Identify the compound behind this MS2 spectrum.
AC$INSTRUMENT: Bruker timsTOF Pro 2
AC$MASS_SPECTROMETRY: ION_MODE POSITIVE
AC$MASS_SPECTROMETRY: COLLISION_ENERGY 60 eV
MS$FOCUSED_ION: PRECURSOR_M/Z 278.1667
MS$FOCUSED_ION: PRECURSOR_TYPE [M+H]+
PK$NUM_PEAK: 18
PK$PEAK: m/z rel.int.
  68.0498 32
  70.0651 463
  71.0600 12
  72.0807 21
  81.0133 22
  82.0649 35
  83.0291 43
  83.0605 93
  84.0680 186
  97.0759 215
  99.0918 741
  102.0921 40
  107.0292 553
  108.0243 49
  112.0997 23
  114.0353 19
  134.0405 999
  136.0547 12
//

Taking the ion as [M+H]+, the neutral mass is 278.1667 - 1.0073 = 277.1594 Da.
The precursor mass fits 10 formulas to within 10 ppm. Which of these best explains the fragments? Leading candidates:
C15H20FN3O +1.4 ppm, 100%
C12H21F2N3O2 -2.7 ppm, 54%
C10H23N5O2S +7.9 ppm, 82%
Best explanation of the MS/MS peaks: C15H20FN3O (+1.4 ppm, RDBE 7).
Key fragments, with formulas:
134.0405 C8H5FN+, loss of C7H16N2O
107.0292 C7H4F+, loss of C8H17N3O
99.0918 C5H11N2+, loss of C10H10FNO
97.0759 C5H9N2+, loss of C10H12FNO
70.0651 C4H8N+, loss of C11H13FN2O
Assign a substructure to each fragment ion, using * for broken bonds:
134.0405 *Cc1ccc(F)cc1C#N
107.0292 *Cc1ccc(F)cc1*
The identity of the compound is COCCN1CCN(Cc2ccc(F)cc2C#N)CC1, formula C15H20FN3O.
